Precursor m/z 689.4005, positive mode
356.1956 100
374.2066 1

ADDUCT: [2M+Na]+
FORMULA: C18H27N3O3
INSTRUMENT: Bruker timsTOF Pro 2
COLLISION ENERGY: 40 eV
CCS: 267.5
